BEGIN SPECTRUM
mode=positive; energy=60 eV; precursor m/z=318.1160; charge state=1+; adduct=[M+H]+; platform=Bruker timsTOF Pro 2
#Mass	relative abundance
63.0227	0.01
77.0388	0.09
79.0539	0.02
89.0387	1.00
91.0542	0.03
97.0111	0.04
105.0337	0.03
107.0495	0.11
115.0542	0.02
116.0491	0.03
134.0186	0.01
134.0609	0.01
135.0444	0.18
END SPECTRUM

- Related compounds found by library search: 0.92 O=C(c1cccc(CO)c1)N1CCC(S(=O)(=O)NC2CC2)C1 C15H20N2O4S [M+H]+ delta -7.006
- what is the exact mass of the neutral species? 317.1086
- What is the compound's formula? C17H19NO3S
- Precursor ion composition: C17H20NO3S+
- Characteristic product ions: 105.0337 = benzoyl; 91.0542 = benzyl/tropylium; 77.0388 = phenyl
- Connectivity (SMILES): c1(C2CN(C(=O)c3cccc(CO)c3)CC2CO)ccsc1
